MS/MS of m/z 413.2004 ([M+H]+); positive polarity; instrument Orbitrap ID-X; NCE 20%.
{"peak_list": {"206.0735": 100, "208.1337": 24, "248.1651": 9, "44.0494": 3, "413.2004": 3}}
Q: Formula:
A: C24H29ClN2O2
Q: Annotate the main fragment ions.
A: 248.1651 C15H22NO2+; 208.1337 C12H18NO2+; 206.0735 C12H13ClN+
Q: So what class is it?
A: Indoles
Q: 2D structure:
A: CC(C)(Cc1c[nH]c2ccc(Cl)cc12)NCCOc1ccccc1OCC1CC1
